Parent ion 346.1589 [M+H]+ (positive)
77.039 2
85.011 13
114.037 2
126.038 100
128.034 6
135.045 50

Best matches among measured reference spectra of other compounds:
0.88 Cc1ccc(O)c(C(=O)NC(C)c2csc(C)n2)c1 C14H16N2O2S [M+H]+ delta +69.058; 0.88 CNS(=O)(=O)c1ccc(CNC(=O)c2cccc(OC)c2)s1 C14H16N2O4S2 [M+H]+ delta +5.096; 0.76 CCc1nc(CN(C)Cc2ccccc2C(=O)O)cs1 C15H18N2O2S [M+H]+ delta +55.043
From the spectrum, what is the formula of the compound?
C18H23N3O2S
Parent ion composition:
C18H24N3O2S+
Which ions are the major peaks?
135.045 C8H7O2+; 126.038 C6H8NS+
Please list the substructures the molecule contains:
amide; methoxy; tertiary amine; benzene ring; piperazine; thiazole
What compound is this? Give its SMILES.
COc1ccccc1C(=O)N1CCN(Cc2sc(C)nc2C)CC1
Q: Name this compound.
1-[(2,4-dimethyl-1,3-thiazol-5-yl)methyl]-4-(2-methoxybenzoyl)piperazine
Which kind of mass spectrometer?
Bruker timsTOF Pro 2
Energy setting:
40 eV
CCS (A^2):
183.4
